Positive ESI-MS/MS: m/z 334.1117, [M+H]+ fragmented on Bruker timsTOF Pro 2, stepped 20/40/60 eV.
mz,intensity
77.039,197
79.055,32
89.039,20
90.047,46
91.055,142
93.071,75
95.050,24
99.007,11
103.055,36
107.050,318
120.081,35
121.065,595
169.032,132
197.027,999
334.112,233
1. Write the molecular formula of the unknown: C17H19NO4S
2. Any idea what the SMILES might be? C(=O)(c1cc(S(C)(=O)=O)ccc1C)N1CCCc2occc2C1
